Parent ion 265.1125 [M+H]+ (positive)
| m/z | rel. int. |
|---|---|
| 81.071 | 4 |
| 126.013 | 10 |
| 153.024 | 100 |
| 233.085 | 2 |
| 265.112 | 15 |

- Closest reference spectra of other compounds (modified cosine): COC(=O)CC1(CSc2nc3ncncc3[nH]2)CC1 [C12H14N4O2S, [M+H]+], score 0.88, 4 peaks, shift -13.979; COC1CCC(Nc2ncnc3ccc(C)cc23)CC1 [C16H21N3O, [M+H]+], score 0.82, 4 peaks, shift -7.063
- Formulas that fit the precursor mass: C12H16N4OS (+2.8 ppm), C7H16F4N4S (+7.7 ppm), C13H17N2O2P (+9.3 ppm), C9H20N4OS2 (-10.0 ppm); 21 CHNOPSFCl formulas within 10 ppm
- Deduce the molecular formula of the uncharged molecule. C12H16N4OS
- Best-matching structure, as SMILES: COC1CCCC(Sc2nc3ncncc3[nH]2)C1
- Which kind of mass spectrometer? Bruker timsTOF Pro 2
- Which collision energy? stepped 20/40/60 eV
- Collision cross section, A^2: 165.3
